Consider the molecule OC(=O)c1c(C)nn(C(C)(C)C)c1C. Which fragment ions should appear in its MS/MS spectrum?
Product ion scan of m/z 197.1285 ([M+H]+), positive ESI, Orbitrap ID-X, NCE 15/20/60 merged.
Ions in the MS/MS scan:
strong (>30%): 141.066 [C6H9N2O2+]
medium (5-30%): 56.049 57.070 [C4H9+] 97.076 [C5H9N2+] 197.129 [C10H17N2O2+]
weak (<5%): 42.034 123.055 [C6H7N2O+]
